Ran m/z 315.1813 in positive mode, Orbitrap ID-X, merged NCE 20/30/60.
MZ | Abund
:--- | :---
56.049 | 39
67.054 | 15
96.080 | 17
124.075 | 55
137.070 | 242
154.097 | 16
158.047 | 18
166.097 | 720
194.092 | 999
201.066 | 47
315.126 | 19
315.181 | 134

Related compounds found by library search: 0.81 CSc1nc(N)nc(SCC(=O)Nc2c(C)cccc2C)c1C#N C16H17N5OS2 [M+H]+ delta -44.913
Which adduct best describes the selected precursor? [M+H]+
Candidate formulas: C13H27FO7 (-0.2 ppm), C17H22N4O2 (-0.8 ppm), C14H26ClF3N2 (+1.2 ppm), C9H26N6O4S (+1.3 ppm), C16H26O6 (+3.5 ppm); 16 CHNOPSFCl formulas within 5 ppm
Which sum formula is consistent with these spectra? C17H22N4O2
Deduce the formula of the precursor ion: C17H23N4O2+
What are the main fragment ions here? 194.092 C9H12N3O2+; 166.097 C8H12N3O+; 137.070 C7H9N2O+
Structure, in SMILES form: CCc1nc(N)n(CC(=O)Nc2cccc(C)c2C)c(=O)c1C
